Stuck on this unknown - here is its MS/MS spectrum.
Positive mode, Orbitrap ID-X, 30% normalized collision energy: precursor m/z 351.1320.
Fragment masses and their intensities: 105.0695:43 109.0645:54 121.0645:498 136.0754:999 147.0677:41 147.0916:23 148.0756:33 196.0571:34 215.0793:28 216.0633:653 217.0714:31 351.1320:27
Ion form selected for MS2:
[M+H]+
What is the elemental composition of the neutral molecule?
C18H17F3N2O2
Connectivity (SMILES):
COc1cccc(C=NN(C(=O)C(F)(F)F)c2ccc(C)cc2C)c1
